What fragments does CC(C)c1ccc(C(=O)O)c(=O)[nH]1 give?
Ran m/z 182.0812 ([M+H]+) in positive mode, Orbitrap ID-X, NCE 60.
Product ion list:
ABUNDANT (> 30 %):
81.0697,91.0541,93.0572 [C6H7N+],108.0807 [C7H10N+],121.0521 [C7H7NO+]
LESS ABUNDANT (5–30 %):
41.0386 [C3H5+],43.0178,66.0463,79.0541,80.0493 [C5H6N+],93.0697,94.0287 [C5H4NO+],95.0490,96.0807 [C6H10N+],108.0443 [C6H6NO+],136.0393 [C7H6NO2+],136.0757 [C8H10NO+],149.0471 [C8H7NO2+],167.0577 [C8H9NO3+],182.0812 [C9H12NO3+]
